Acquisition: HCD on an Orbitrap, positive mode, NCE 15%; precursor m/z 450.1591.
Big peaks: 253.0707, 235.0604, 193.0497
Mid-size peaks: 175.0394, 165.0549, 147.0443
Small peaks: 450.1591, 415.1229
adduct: [M+NH4]+
formula: C18H24O12
np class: Terpenoids; Monoterpenoids; Iridoids monoterpenoids
smiles: CC(=O)OCC1=CC(O)C2C(C(=O)O)=COC(OC3OC(CO)C(O)C(O)C3O)C12
name: Asperulosidic acid
